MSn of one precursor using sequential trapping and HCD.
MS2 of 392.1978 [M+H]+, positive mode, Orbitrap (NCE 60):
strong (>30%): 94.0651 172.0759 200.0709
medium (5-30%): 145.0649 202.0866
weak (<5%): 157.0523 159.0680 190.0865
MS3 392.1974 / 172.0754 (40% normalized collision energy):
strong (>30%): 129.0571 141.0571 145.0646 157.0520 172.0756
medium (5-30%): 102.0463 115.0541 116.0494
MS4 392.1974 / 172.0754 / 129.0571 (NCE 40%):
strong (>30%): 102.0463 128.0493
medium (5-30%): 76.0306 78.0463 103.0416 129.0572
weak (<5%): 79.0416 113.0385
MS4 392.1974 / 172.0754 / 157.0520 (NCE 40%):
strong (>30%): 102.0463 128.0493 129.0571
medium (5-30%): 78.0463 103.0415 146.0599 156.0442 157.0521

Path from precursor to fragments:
C23H26N3O3+, minus C12H16N2O2 gives C11H10NO+, minus C2H3O gives C9H7N+
C23H26N3O3+, minus C12H16N2O2 gives C11H10NO+, minus CH3 gives C10H7NO+
Identify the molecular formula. C23H25N3O3. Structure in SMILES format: COc1ccc2cc(C(=O)N3CCC(O)(Cc4ccncc4)CC3)c(C)nc2c1.
